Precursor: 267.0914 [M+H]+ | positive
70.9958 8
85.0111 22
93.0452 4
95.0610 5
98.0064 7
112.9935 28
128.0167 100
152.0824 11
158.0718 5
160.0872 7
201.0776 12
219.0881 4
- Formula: C11H14N4O2S
- Identify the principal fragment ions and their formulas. 152.0824 C7H10N3O+, 128.0167 C5H6NOS+, 98.0064 C4H4NS+, 95.0610 C5H7N2+, 93.0452 C5H5N2+
- Functional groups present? alcohol; methoxy; pyrimidine
- Suggested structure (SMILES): COc1cc(CN(C)c2nccc(CO)n2)sn1
- Instrument: Bruker timsTOF Pro 2
- Energy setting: 40 eV
- Collision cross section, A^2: 160.5
